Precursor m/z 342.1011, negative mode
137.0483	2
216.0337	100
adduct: [M-H]-
neutral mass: 343.1090
formula: C15H21NO6S
smiles: COc1ccc(OC)c(S(=O)(=O)NC2(CC(=O)O)CCCC2)c1
instrument: Orbitrap ID-X
collision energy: 30% (normalized)
